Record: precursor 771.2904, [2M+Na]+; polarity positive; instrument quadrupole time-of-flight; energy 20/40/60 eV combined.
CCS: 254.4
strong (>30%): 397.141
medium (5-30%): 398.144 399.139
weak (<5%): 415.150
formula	C19H23ClN4O2
